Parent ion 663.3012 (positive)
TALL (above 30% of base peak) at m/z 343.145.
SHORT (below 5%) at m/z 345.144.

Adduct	[2M+Na]+
Neutral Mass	320.1558
Formula	C17H24N2O2S
Instrument	Bruker timsTOF Pro 2
Collision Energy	40 eV
Ccs	262.7
